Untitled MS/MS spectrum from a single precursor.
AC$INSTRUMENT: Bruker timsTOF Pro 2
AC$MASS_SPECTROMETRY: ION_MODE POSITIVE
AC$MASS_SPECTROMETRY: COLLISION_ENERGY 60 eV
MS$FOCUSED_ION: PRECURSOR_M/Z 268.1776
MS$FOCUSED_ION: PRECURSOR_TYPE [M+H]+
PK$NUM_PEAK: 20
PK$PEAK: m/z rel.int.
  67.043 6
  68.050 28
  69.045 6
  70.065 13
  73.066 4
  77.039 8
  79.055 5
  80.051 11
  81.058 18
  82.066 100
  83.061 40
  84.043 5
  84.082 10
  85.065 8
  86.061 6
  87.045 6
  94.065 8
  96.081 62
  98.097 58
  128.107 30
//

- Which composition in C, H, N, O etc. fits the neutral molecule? C12H21N5O2
- Can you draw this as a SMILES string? O=C(OC)C(C)N(Cc1nnnn1C(C)C)C1CC1
- Structure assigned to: methyl 2-[cyclopropyl({[1-(propan-2-yl)-1H-1,2,3,4-tetrazol-5-yl]methyl})amino]propanoate
